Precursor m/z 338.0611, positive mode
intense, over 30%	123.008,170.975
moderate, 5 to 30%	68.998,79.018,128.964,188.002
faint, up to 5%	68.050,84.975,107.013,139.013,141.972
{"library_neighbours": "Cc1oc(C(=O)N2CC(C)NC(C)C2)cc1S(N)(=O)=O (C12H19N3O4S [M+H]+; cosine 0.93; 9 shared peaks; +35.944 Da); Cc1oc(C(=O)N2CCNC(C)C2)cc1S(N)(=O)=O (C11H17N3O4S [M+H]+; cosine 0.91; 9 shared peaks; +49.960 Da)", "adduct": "[M+H]+", "candidate_formulas": "C14H12FN3O4S (+1.7 ppm), C17H9ClFN5 (+2.3 ppm), C11H10F3N3O6 (+4.9 ppm); 96 CHNOPSFCl formulas within 10 ppm", "formula": "C14H12FN3O4S", "smiles": "Cc1cc(-c2noc(-c3cc(S(N)(=O)=O)c(C)o3)n2)ccc1F", "instrument": "Bruker timsTOF Pro 2", "collision_energy": "60 eV", "ccs": "179.7"}
